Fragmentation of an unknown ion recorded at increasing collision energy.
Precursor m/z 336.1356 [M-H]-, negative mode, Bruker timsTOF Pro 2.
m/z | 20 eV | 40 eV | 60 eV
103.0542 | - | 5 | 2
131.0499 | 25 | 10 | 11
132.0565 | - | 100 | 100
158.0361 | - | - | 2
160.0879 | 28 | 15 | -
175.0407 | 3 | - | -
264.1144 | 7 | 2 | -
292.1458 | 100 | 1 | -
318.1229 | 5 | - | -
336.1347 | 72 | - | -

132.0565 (C7H6N3-) becomes the base peak at high energy, while 292.1458 (C18H18N3O-) holds that role at low energy.
Question: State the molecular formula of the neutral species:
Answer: C19H19N3O3
Question: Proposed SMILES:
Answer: CCn1c(NC(=O)CCc2ccccc2C(=O)O)nc2ccccc21
